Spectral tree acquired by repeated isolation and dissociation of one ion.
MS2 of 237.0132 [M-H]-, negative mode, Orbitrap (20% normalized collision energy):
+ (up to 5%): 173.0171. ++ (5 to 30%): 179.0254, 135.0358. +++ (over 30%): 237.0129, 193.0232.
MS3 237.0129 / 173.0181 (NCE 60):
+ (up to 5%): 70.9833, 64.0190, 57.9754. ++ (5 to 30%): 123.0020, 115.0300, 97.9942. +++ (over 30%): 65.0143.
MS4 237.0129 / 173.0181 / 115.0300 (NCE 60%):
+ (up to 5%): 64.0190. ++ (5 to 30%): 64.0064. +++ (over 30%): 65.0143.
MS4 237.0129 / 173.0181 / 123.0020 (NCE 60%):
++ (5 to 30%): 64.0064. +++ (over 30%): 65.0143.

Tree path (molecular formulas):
C10H6FN2O2S-, minus CHFO2 gives C9H5N2S-, minus C2H2S gives C7H3N2-
C10H6FN2O2S-, minus CHFO2 gives C9H5N2S-, minus C4H2 gives C5H3N2S-
FORMULA	C10H7FN2O2S
SMILES	O=C(O)c1ccc(Nc2nccs2)cc1F
